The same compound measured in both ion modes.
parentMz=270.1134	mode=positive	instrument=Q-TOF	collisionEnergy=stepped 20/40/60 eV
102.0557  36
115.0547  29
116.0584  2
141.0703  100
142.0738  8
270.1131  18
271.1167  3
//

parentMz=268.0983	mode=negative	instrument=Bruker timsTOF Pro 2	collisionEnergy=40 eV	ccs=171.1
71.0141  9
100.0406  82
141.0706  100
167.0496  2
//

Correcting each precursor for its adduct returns 269.1061 from 270.1134 as [M+H]+, 269.1056 from 268.0983 as [M-H]-.
{"formula": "C16H15NO3", "fragments": "from the [M-H]- precursor, 141.0706 C11H9-; 100.0406 C4H6NO2-; 71.0141 C3H3O2-", "smiles": "c1ccc2c(CC(=O)N3CC(C(=O)O)C3)cccc2c1"}
